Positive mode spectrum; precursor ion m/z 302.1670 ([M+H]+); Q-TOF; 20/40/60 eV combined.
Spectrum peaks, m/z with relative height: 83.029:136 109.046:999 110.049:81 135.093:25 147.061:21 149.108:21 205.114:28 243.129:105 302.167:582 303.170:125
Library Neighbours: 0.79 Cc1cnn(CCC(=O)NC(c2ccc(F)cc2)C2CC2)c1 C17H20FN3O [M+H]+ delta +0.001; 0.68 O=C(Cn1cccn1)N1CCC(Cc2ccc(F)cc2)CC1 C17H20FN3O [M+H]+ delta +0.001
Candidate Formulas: C9H22ClF2N7 (+1.3 ppm), C14H21F2N3O2 (-1.5 ppm), C17H20FN3O (+2.3 ppm), C9H24FN5O3S (+4.4 ppm); 20 CHNOPSFCl formulas within 10 ppm
Formula: C17H20FN3O
Fragments: 243.129 C15H16FN2+, 109.046 C7H6F+
Groups: lactam; benzene ring; pyrazole; aryl fluoride
Smiles: Cc1nn(Cc2cccc(F)c2)c(C)c1C1CCCC(=O)N1
